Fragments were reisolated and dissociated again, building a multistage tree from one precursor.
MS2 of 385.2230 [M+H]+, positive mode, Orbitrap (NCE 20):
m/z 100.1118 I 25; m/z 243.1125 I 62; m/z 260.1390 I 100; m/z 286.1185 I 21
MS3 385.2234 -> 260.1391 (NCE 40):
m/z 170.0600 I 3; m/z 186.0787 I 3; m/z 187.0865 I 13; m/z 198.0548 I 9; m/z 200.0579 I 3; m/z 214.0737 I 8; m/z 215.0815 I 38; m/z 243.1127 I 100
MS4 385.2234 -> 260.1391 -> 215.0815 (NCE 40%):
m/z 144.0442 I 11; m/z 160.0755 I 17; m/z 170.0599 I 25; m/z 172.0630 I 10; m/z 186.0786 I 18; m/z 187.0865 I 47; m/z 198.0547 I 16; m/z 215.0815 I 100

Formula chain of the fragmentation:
C21H29N4O3+ -(C7H11NO)-> C14H18N3O2+ -(C2H7N)-> C12H11N2O2+
Elemental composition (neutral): C21H28N4O3. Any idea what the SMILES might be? CCOc1ccc(-c2ccc(=O)n(CCNC(=O)NC3CCCCC3)n2)cc1.
